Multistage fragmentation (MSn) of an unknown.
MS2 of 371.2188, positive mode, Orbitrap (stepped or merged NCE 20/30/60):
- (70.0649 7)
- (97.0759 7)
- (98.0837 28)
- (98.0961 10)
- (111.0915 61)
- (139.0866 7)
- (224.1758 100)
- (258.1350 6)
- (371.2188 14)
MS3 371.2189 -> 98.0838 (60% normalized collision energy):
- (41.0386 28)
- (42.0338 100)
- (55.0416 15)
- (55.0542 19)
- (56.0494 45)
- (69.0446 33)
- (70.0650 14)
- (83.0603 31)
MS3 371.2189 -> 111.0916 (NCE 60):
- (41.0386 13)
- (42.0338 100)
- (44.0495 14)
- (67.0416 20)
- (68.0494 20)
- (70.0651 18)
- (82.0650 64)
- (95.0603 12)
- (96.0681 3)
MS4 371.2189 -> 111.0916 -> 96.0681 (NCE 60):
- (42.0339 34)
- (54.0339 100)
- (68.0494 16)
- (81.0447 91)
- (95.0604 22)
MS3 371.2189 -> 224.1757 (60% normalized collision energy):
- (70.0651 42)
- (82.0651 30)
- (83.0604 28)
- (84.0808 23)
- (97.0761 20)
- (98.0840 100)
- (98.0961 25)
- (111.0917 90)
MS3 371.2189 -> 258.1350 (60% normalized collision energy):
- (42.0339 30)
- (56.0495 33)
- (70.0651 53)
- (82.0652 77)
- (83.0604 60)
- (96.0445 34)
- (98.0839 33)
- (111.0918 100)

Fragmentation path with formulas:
C19H27N6O2+ -(C14H17N4O2)-> C5H10N2+
C19H27N6O2+ -(C13H16N4O2)-> C6H11N2+ -(CH3)-> C5H8N2+
C19H27N6O2+ -(C7H5N3O)-> C12H22N3O+
C19H27N6O2+ -(C6H11NO)-> C13H16N5O+
adduct: [M+H]+
formula: C19H26N6O2
smiles: C1CCCN(C(=O)CN2CCN(Cc3nc(-c4ccccn4)no3)CC2)C1
